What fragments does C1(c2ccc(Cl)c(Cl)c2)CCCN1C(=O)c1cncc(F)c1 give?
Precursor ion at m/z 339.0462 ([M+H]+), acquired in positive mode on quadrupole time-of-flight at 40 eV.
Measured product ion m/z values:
m/z,intensité,attribution
74.041,2,
96.025,3,C5H3FN+
97.033,7,C5H4FN+
98.041,16,C5H5FN+
124.020,4,C6H3FNO+
126.035,100,C6H5FNO+
153.046,3,C9H10Cl+
162.024,4,
164.039,4,C10H9Cl+
214.019,54,C10H10Cl2N+
Collision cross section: 172.8
